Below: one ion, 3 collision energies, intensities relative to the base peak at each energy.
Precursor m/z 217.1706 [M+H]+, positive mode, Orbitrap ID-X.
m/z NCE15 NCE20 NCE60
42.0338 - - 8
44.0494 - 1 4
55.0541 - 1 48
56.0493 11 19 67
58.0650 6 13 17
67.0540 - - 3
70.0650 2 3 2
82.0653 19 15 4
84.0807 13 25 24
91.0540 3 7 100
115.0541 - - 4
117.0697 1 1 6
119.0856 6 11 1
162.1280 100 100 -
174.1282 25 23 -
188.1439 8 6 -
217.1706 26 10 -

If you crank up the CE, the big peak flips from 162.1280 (C11H16N+) to 91.0540 (C7H7+).
Formula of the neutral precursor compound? C14H20N2. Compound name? GSK-LSD1. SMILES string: c1ccc(C2CC2NC2CCNCC2)cc1.
